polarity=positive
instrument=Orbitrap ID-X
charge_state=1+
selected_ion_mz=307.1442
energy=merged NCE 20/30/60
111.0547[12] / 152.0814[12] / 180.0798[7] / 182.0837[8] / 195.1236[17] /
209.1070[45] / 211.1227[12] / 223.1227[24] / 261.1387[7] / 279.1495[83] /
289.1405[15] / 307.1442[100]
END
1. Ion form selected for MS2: [M+H-H2O]+
2. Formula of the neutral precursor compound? C19H20N2O3
3. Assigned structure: CCn1c2ccccc2c2cc(NC(=O)CCCC(=O)O)ccc21
